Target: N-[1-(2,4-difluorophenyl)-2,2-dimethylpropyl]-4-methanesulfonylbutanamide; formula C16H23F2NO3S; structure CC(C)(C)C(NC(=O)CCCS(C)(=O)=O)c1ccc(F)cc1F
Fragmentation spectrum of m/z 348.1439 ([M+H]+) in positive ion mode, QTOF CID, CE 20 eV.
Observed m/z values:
Mz: 166.054 i: 100 / Mz: 149.027 i: 95 / Mz: 183.098 i: 87 / Mz: 141.051 i: 63 / Mz: 127.036 i: 52 /
Mz: 348.145 i: 26 / Mz: 121.033 i: 7
